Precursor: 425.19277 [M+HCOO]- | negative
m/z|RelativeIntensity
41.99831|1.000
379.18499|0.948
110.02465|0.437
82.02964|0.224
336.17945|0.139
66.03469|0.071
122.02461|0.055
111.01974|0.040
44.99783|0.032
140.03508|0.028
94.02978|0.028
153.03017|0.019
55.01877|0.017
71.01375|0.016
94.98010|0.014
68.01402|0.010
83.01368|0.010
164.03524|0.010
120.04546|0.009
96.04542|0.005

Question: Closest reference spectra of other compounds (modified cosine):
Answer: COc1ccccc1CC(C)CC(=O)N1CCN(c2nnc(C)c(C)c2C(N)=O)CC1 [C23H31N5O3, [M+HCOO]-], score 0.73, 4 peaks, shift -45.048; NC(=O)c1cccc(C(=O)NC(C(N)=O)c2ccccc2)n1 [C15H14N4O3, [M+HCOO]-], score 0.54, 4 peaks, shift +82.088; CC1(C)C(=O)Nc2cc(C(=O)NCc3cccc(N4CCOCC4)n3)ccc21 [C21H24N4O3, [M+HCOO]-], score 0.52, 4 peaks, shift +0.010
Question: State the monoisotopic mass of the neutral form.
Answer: 380.1947
Question: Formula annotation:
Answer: C19H28N2O6
Question: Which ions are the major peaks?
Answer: 379.18499 C19H27N2O6-; 336.17945 C18H26NO5-; 122.02461 C6H4NO2-; 110.02465 C5H4NO2-; 41.99831 CNO-
Question: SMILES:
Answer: CC(C)=CCCC(C)=CCOCC1OC(n2ccc(=O)[nH]c2=O)C(O)C1O
Question: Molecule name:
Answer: Simamycin
Question: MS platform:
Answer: Orbitrap ID-X, MSn scans merged into one pseudo-MS2
Question: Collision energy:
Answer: merged NCE 15/20/40/60
